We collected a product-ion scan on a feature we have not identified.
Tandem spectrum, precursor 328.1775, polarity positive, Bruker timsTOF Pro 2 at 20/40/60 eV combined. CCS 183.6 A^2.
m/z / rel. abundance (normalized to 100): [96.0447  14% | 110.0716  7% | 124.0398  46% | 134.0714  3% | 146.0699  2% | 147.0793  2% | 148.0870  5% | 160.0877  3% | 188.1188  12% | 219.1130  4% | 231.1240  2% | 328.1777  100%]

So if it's [M+H]+, the molecule itself is 328.1775 - 1.0073 = 327.1702 Da.
formula_candidates=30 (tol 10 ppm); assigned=C17H21N5O2; error=+2.1 ppm; rdbe=10
Consistent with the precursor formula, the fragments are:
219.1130 C12H15N2O2+, loss of C5H7N3
188.1188 C11H14N3+, loss of C6H8N2O2
160.0877 C9H10N3+, loss of C8H12N2O2
148.0870 C8H10N3+, loss of C9H12N2O2
134.0714 C7H8N3+, loss of C10H14N2O2
124.0398 C6H6NO2+, loss of C11H16N4
110.0716 C5H8N3+, loss of C12H14N2O2
96.0447 C5H6NO+, loss of C12H16N4O
Substructure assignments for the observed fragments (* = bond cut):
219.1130 *C1CCC(*)CN(C(=O)c2coc(CC)n2)C1
188.1188 *CC1CCC(C*)N1c1cc(C)ncn1
160.0877 *C1CCC(*)N1c1cc(C)ncn1
124.0398 *C(=O)c1coc(CC)n1
Note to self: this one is CCc1nc(C(=O)N2CC3CCC(C2)N3c2cc(C)ncn2)co1, C17H21N5O2.
